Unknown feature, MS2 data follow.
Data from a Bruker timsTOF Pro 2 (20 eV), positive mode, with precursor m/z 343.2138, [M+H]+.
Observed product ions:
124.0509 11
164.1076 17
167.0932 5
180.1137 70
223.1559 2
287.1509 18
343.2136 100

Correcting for [M+H]+, the parent compound comes out at 343.2138 - 1.0073 = 342.2065 Da.
Mass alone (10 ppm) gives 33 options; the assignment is C19H26N4O2, error +2.8 ppm, RDBE 9.
Which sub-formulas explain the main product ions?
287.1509 C15H19N4O2+, loss of C4H8
180.1137 C9H14N3O+, loss of C10H13NO
167.0932 C7H11N4O+, loss of C12H16O
164.1076 C10H14NO+, loss of C9H13N3O
124.0509 C5H6N3O+, loss of C14H21NO
Putative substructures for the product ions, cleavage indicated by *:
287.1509 *n1ncc(NC(=O)N2CCOCC2c2ccccc2)c1C
180.1137 *C(=O)Nc1cnn(C(C)CC)c1C
164.1076 *N1CCOCC1c1ccccc1
124.0509 *C(=O)Nc1cnn(*)c1C
Identified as N-[1-(butan-2-yl)-5-methyl-1H-pyrazol-4-yl]-3-phenylmorpholine-4-carboxamide (C19H26N4O2); SMILES: CCC(C)n1ncc(NC(=O)N2CCOCC2c2ccccc2)c1C
